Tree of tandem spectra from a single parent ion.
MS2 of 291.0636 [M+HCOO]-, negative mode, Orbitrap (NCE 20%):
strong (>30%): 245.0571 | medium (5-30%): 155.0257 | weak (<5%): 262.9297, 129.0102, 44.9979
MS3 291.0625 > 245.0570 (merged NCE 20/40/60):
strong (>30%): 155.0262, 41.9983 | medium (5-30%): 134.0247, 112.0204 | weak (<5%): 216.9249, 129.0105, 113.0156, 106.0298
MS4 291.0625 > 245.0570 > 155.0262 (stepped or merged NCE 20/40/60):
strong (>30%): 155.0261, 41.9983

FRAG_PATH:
C10H12FN2O7- -(CH2O2)-> C9H10FN2O5- -(C3H6O3)-> C6H4FN2O2-
1. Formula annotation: C9H11FN2O5
2. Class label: Pyrimidine 2-deoxyribonucleosides
3. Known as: floxuridine
4. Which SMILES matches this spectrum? O=c1[nH]c(=O)n(C2CC(O)C(CO)O2)cc1F
